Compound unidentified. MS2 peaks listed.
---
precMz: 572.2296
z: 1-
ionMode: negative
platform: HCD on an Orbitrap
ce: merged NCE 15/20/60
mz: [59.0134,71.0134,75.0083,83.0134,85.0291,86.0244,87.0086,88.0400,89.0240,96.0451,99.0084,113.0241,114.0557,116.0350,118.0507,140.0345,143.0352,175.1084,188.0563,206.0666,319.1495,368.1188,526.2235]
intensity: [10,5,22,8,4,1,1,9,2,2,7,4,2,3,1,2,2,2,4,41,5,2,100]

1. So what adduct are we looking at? [M+HCOO]-
2. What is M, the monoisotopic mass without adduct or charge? 527.2326
3. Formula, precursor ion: C21H38N3O15-
4. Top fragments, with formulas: 526.2235 C20H36N3O13-; 206.0666 C7H12NO6-; 75.0083 C2H3O3-
5. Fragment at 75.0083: C2H3O3-
6. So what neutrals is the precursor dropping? CH2O2 (formic acid from the adduct) to 526.2235
7. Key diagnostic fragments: 113.0241 = hexuronic-acid or hexose ring fragment, 59.0134 = acetate or sugar cross-ring ion
8. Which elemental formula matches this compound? C20H37N3O13
9. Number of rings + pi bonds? 4
10. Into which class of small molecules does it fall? Organic oxygen compounds > Organooxygen compounds > Carbohydrates and carbohydrate conjugates
11. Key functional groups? alcohol; primary amine; secondary amine
12. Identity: hygromycin b
13. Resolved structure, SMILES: CNC1CC(N)C(O)C(OC2OC(CO)C(O)C3OC4(OC(C(N)CO)C(O)C(O)C4O)OC23)C1O
